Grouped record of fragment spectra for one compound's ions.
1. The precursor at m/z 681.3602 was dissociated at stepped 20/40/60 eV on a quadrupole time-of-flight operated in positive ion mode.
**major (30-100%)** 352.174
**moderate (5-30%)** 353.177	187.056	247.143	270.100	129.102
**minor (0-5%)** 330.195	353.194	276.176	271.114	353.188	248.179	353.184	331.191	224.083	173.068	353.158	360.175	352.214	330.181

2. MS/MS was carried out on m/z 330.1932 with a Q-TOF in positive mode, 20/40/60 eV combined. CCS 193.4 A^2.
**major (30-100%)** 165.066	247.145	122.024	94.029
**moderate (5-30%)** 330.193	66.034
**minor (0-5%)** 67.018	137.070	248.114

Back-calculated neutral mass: 329.1855 from 681.3602 as [2M+Na]+, 329.1859 from 330.1932 as [M+H]+.
formula: C17H23N5O2
fragments: from the [M+H]+ precursor, 247.145 C14H19N2O2+; 165.066 C8H9N2O2+; 122.024 C6H4NO2+; 94.029 C5H4NO+; 66.034 C4H4N+
smiles: C1CCCC(Oc2cc(C(=O)NCCn3cnnc3C)ccn2)C1
